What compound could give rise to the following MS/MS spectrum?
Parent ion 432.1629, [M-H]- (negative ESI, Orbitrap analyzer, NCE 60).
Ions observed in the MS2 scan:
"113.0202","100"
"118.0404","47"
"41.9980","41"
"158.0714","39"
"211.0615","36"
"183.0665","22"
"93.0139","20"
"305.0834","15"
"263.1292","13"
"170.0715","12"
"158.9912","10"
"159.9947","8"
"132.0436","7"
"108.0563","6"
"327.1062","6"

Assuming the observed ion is [M-H]-, M is 432.1629 + 1.0073 = 433.1702 Da.
Only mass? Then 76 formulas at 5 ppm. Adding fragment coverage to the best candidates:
C16H25F2N7O3S -1.4 ppm, 85%
C18H23N7O6 -1.9 ppm, 89%
C18H28F5NO3S -1.9 ppm, 82%
C24H21F2N5O -2.9 ppm, 94%
Checked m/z 93.0139 again - fits C6H2F- under C24H21F2N5O, nothing fits under C18H23N7O6.
Highest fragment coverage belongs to C24H21F2N5O, which deviates by -2.9 ppm and has RDBE 16.
My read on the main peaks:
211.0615 C11H7N4O-, loss of C13H13F2N
183.0665 C10H7N4-, loss of C14H13F2NO
158.0714 C9H8N3-, loss of C15H12F2N2O
118.0404 C6H4N3-, loss of C18H16F2N2O
113.0202 C6H3F2-, loss of C18H17N5O
93.0139 C6H2F-, loss of C18H18FN5O
41.9980 CNO-, loss of C23H20F2N4; cyanate
Compound: O=C(c1cc(F)ccc1F)N1CCC2(C1)Nc1cccnc1N=C2NCc1ccccc1; Formula: C24H21F2N5O
